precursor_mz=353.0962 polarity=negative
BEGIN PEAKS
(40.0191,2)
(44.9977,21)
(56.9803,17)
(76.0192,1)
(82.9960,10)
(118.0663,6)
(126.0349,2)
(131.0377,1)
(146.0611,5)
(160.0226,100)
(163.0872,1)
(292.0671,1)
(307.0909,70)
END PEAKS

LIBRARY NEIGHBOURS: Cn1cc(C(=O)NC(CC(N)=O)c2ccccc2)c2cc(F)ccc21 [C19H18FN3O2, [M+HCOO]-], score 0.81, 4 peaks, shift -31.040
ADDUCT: [M+HCOO]-
NEUTRAL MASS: 308.0983
FORMULA: C18H16N2OS
NAME: N-(1-PHENYLETHYL)-6-(THIOPHEN-2-YL)PYRIDINE-3-CARBOXAMIDE
SMILES: C(C)(NC(=O)c1ccc(-c2cccs2)nc1)c1ccccc1
INSTRUMENT: Orbitrap ID-X, MSn scans merged into one pseudo-MS2
COLLISION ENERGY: NCE 15/20/40/60 merged
